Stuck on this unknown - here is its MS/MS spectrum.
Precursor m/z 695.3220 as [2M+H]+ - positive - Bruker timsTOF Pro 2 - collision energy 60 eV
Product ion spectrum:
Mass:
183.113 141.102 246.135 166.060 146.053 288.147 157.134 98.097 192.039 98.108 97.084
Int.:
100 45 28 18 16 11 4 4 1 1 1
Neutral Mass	347.1569
Precursor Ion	C28H41F6N10O4+
Fragments	246.135 C12H16N5O+, 183.113 C9H15N2O2+, 141.102 C7H13N2O+
Formula	C14H20F3N5O2
Rdbe	6
Groups	amide, urea, piperidine, pyrazole, trifluoromethyl
Smiles	CC(=O)N1CCC(CNC(=O)Nc2cn(C)nc2C(F)(F)F)CC1
Name	1-[(1-acetylpiperidin-4-yl)methyl]-3-[1-methyl-3-(trifluoromethyl)-1H-pyrazol-4-yl]urea
